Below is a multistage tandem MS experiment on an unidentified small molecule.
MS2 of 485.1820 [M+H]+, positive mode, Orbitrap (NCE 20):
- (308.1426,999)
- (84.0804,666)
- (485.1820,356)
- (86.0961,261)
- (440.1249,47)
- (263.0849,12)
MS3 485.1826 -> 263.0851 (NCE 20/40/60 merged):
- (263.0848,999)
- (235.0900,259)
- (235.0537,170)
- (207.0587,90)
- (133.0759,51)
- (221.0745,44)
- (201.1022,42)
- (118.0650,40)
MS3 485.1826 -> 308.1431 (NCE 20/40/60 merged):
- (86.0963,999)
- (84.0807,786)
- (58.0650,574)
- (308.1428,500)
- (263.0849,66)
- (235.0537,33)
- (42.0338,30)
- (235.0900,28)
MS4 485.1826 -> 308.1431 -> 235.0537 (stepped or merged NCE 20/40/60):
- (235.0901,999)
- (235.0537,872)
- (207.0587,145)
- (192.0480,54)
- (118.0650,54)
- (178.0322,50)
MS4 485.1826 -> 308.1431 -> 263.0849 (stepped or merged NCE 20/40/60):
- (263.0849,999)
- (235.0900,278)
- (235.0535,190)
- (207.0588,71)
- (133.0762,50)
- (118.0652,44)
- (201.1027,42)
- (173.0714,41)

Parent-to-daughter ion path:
C22H28F3N4O3S+ -(C9H13F3N2O)-> C13H15N2O2S+
C22H28F3N4O3S+ -(C7H6F3NO)-> C15H22N3O2S+ -(C4H11N)-> C11H11N2O2S+
C22H28F3N4O3S+ -(C7H6F3NO)-> C15H22N3O2S+ -(C2H7N)-> C13H15N2O2S+
- From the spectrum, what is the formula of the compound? C22H27F3N4O3S
- Connectivity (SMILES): CN(C)CCCn1c2c(c(SCC(=O)Nc3ccc(OC(F)(F)F)cc3)nc1=O)CCCC2
